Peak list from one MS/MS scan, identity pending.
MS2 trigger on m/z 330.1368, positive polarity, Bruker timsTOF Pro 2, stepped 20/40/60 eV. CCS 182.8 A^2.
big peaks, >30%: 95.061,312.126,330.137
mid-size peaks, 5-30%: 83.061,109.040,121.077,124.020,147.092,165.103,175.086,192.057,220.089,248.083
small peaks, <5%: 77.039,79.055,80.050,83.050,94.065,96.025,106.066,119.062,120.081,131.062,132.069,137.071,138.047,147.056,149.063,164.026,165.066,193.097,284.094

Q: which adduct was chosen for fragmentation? [M+H]+. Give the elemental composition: C16H16FN5O2. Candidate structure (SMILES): Cn1cc(C2OCCCC2c2nnc(-c3ccncc3F)o2)cn1.
